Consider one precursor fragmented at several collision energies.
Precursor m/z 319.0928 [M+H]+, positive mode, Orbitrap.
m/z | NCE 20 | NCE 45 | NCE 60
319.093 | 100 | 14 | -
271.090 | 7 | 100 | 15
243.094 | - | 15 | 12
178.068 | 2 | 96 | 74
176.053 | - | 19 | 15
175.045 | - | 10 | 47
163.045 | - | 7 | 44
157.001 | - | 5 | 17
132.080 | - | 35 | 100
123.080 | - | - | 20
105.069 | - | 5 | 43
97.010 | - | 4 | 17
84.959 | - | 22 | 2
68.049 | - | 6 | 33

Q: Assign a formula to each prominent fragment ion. 271.090 C15H15N2OS+; 243.094 C14H15N2S+; 105.069 C8H9+. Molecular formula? C16H18N2OS2. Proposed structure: CSc1nc2c(c(=O)n1-c1cc(C)cc(C)c1)SC(C)C2.
